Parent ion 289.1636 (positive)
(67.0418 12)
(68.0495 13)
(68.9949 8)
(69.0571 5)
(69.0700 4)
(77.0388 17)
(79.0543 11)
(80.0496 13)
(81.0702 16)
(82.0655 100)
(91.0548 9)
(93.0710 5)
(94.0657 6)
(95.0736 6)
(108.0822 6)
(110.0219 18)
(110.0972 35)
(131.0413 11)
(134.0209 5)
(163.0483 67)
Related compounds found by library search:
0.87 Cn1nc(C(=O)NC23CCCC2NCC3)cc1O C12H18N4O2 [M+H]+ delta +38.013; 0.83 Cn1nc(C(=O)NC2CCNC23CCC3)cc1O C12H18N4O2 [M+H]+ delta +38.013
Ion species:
[M+H]+
Neutral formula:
C13H19F3N4
Annotate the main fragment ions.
163.0483 C6H6F3N2+, 110.0972 C7H12N+, 82.0655 C5H8N+, 81.0702 C6H9+, 77.0388 C6H5+
Loss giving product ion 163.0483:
C7H14N2
Assigned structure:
Cn1nc(C(F)(F)F)cc1CNC1CCNC12CCC2
Which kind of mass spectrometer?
Bruker timsTOF Pro 2
Which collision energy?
60 eV
Collision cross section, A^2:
167.3
